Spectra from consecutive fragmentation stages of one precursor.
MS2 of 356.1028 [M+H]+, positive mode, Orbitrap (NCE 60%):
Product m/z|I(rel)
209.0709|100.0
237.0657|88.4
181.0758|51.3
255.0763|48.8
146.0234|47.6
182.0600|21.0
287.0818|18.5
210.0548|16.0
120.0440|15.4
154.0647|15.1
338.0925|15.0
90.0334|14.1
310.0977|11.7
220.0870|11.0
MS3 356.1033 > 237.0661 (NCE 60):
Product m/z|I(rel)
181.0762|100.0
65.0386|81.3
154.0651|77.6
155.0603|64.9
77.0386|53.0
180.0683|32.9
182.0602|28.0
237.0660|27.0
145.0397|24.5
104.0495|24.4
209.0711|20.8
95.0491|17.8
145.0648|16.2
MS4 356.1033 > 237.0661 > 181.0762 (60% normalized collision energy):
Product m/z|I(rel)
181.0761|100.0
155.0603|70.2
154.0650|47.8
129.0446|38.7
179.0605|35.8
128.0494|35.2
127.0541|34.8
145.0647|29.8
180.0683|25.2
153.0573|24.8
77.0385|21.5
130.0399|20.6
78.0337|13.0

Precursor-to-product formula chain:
C21H14N3O3+ -(C7H5NO)-> C14H9N2O2+ -(C2O2)-> C12H9N2+
1. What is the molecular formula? C21H13N3O3
2. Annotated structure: O=C1Nc2ccccc2-c2nc3ccccc3c(=O)n2-c2c(O)cccc21
3. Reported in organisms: Malbranchea circinata
